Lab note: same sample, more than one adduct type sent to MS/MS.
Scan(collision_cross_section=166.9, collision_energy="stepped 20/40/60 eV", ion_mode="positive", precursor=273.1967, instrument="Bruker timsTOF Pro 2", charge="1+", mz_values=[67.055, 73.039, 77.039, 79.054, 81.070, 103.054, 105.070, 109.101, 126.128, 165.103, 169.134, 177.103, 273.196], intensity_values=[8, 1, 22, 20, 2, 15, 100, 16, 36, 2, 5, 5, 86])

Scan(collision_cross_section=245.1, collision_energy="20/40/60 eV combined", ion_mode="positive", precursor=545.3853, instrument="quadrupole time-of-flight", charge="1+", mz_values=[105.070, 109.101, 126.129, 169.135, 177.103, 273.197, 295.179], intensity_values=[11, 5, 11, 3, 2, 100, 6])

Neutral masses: 272.1894 from 273.1967 as [M+H]+; 272.1890 from 545.3853 as [2M+H]+.
Molecular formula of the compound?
C17H24N2O
Write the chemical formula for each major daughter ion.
from the [2M+H]+ precursor, 273.197 C17H25N2O+; 126.129 C8H16N+; 109.101 C8H13+; 105.070 C8H9+
Inferred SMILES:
CC(NC(=O)NCCC1=CCCCC1)c1ccccc1
